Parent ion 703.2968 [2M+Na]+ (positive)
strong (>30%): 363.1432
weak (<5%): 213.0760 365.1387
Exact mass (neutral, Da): 340.1535. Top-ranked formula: C18H20N4O3. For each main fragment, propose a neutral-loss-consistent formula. 363.1432 C18H20N4NaO3+. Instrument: Bruker timsTOF Pro 2. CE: stepped 20/40/60 eV. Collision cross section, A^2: 263.4.
